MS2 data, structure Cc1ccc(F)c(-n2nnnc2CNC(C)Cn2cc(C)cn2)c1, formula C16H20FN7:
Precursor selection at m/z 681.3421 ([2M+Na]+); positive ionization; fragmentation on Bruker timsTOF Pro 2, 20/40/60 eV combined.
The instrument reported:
174.101 28 C8H13N3Na+
352.166 100 C16H20FN7Na+
Ion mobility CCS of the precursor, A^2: 261.5
